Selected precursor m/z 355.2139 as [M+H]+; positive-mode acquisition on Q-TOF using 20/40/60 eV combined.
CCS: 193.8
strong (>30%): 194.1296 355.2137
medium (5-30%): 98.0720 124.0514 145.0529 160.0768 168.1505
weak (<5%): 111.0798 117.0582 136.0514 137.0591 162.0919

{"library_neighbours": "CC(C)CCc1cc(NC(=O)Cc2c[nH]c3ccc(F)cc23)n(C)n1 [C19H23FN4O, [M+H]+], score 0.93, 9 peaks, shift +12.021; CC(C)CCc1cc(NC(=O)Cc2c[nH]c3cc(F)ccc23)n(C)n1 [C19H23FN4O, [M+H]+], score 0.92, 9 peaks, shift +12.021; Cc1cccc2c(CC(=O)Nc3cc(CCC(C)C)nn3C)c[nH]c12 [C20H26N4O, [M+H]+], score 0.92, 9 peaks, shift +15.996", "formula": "C20H26N4O2", "fragments": "194.1296 C10H16N3O+, 168.1505 C9H18N3+, 160.0768 C10H10NO+", "smiles": "COc1ccc2[nH]cc(CC(=O)Nc3cc(CCC(C)C)nn3C)c2c1"}
